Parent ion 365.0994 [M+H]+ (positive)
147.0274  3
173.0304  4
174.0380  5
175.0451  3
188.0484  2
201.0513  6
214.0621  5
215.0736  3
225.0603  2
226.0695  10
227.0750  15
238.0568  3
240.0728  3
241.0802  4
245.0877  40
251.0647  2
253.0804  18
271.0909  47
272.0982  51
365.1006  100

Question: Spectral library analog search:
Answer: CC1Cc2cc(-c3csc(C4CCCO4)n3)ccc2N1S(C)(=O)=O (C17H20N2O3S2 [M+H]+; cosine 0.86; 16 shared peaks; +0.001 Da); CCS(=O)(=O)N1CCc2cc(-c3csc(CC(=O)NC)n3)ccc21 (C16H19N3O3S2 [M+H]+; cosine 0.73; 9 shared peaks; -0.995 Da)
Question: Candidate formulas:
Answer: C17H17F5OS (+0.3 ppm), C17H20N2O3S2 (+1.6 ppm), C12H13ClN10O2 (+2.7 ppm), C15H22FO5PS (+3.2 ppm), C9H16F4N6O3S (-5.4 ppm); 137 CHNOPSFCl formulas within 10 ppm
Question: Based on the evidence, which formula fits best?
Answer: C17H20N2O3S2
Question: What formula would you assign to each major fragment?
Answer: 272.0982 C15H16N2OS+; 271.0909 C15H15N2OS+; 253.0804 C15H13N2S+; 245.0877 C14H15NOS+; 226.0695 C14H12NS+
Question: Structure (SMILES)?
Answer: c1c(-c2csc(C3CCCO3)n2)ccc2c1CCN2S(=O)(=O)CC
Question: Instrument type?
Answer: Bruker timsTOF Pro 2
Question: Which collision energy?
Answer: stepped 20/40/60 eV
Question: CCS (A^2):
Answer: 189.6
